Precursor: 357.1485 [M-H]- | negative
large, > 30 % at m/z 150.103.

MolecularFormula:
C19H23ClN4O
Fragment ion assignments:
150.103 C8H12N3-
Structural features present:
urea, benzene ring, piperidine, pyrazole, aryl chloride
SMILES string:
O=C(NC1CC(c2ccc(Cl)cc2)C1)N1CCC(c2ccn[nH]2)CC1
Instrument:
Bruker timsTOF Pro 2
Energy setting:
20 eV
CCS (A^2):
187.2
